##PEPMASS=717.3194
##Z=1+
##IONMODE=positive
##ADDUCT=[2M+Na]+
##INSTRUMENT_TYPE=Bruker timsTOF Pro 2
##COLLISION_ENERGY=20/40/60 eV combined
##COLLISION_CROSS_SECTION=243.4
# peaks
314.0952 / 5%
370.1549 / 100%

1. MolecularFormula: C18H22FN3O3
